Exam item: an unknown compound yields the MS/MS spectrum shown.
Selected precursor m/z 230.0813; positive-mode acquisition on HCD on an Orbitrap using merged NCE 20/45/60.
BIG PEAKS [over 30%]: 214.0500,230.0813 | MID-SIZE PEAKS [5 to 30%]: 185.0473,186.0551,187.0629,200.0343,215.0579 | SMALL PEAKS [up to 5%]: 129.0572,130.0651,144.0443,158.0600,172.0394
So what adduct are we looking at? [M+H]+. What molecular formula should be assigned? C13H11NO3. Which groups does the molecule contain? methoxy; benzene ring; pyridine; furan. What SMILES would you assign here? COc1ccc2nc3occc3c(OC)c2c1. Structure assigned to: Pteleine. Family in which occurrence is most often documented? Rutaceae.
